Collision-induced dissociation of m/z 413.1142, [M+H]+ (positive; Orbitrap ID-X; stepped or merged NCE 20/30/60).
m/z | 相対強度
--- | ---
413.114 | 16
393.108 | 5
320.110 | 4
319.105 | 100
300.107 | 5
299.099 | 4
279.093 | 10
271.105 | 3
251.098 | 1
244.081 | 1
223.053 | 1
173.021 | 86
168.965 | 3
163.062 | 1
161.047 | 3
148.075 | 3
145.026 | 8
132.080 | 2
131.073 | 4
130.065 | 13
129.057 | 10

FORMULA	C19H19F3N2O3S
FRAGMENTS	393.108 C19H19F2N2O3S+; 319.105 C17H14F3N2O+; 279.093 C17H12FN2O+; 173.021 C8H4F3O+; 145.026 C7H4F3+; 131.073 C9H9N+; 130.065 C9H8N+; 129.057 C9H7N+
NEUTRAL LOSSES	FH (hydrogen fluoride) to 393.108
SMILES	CCS(=O)(=O)N1CCCc2cc(NC(=O)c3ccccc3C(F)(F)F)ccc21
